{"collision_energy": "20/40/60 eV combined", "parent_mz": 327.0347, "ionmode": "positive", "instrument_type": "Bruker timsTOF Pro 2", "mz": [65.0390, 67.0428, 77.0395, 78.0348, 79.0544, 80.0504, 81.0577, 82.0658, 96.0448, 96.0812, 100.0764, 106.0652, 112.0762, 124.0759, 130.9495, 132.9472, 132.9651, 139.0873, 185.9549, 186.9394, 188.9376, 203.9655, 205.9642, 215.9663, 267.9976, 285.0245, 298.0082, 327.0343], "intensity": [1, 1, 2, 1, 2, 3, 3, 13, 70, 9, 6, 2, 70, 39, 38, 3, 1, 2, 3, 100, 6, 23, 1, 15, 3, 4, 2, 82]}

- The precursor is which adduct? [M+H]+
- Formula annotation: C13H15BrN2O3
- What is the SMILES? CCc1noc(C)c1CNC(=O)c1cc(C)c(Br)o1
- Identify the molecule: 5-bromo-N-[(3-ethyl-5-methyl-1,2-oxazol-4-yl)methyl]-4-methylfuran-2-carboxamide
